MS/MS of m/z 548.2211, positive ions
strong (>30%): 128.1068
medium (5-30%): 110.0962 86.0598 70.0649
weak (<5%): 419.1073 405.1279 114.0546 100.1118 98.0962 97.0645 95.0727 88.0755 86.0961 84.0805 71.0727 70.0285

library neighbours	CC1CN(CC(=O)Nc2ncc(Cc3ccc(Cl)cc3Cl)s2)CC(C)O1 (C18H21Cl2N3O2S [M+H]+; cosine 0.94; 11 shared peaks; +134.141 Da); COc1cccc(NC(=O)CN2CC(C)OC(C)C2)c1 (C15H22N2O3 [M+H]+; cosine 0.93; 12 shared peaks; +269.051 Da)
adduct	[M+H]+
candidate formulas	C30H33N3O5S (-0.5 ppm), C23H36ClF2N7S2 (+1.5 ppm), C24H35ClF5NO5 (+2.6 ppm), C21H32F3N9OS2 (+2.7 ppm); 201 CHNOPSFCl formulas within 5 ppm
formula	C30H33N3O5S
fragments	128.1068 C7H14NO+, 110.0962 C7H12N+, 86.0598 C4H8NO+, 71.0727 C4H9N+, 70.0649 C4H8N+
groups	amide; tertiary amine; benzene ring; morpholine
smiles	CC1CN(CC(=O)Nc2ccc3c(c2)Cc2cccc(-c4cc(=O)cc(N5CCOCC5)o4)c2S3)CC(C)O1
instrument	Orbitrap ID-X
collision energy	60% (normalized)
